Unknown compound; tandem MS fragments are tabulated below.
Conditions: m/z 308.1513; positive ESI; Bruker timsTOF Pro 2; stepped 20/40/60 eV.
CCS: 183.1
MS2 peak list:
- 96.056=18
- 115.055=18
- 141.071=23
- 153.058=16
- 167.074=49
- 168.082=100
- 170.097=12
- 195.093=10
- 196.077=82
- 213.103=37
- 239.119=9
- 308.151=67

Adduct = [M+H]+
Formula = C17H17N5O
Rdbe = 12
Groups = amide, benzene ring, pyridine
Smiles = Cc1ccc(-c2cncc(C(=O)NC(C)c3nc[nH]n3)c2)cc1
